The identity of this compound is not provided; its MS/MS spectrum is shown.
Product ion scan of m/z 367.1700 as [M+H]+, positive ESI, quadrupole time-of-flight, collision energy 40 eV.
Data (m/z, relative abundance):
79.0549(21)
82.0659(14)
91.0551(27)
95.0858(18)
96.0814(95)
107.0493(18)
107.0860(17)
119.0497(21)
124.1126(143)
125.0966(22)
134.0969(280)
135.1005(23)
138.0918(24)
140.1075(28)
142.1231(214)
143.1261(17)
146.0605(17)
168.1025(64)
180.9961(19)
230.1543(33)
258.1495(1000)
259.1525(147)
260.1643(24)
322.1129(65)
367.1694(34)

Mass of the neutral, [M+H]+ basis: 367.1700 - 1.0073 = 366.1627 Da
77 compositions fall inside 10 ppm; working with C18H26N2O4S (+3.8 ppm; RDBE 7).
Fragment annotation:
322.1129 C16H20NO4S+, loss of dimethylamine or ethylamine (C2H7N)
258.1495 C16H20NO2+, loss of C2H7NO2S
230.1543 C15H20NO+, loss of C3H7NO3S
168.1025 C9H14NO2+, loss of C9H13NO2S
142.1231 C8H16NO+, loss of C10H11NO3S
134.0969 C9H12N+, loss of C9H15NO4S
124.1126 C8H14N+, loss of C10H13NO4S
96.0814 C6H10N+, loss of C12H17NO4S
This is N-ethyl-4-(2-{7-oxa-2-azaspiro[4.5]decan-2-yl}-2-oxoethyl)benzene-1-sulfonamide (C18H26N2O4S): C1N(C(=O)Cc2ccc(S(=O)(=O)NCC)cc2)CCC12CCCOC2
